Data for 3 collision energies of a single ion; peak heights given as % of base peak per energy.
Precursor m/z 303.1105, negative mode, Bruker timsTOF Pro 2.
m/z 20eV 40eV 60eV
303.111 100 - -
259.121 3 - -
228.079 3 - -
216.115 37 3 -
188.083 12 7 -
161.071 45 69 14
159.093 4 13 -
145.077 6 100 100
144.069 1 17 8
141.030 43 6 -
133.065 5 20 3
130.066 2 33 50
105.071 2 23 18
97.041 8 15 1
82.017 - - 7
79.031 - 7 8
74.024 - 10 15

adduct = [M-H]-
formula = C14H16N4O4
smiles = Cc1ccc(C)c(-n2cnc(=O)n2CC(=O)NCC(=O)O)c1
